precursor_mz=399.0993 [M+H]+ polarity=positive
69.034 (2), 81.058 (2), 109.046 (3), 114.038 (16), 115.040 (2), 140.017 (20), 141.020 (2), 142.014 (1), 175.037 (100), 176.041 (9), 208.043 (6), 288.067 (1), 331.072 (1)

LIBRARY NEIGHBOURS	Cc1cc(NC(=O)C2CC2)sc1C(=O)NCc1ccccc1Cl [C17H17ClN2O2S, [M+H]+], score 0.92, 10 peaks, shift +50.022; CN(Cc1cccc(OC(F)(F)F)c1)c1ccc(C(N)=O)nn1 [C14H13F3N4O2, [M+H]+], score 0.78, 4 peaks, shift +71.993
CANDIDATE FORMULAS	C12H17ClF2N6O5 (+0.8 ppm), C18H17F3N2O3S (+2.1 ppm), C11H22Cl2F2N4O5 (-3.8 ppm), C9H21ClF2N6O5S (-7.7 ppm); 216 CHNOPSFCl formulas within 10 ppm
FORMULA	C18H17F3N2O3S
SMILES	Cc1cc(NC(=O)C2CC2)sc1C(=O)NCc1ccc(OC(F)(F)F)cc1
INSTRUMENT	Bruker timsTOF Pro 2
COLLISION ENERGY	40 eV
CCS	197.0
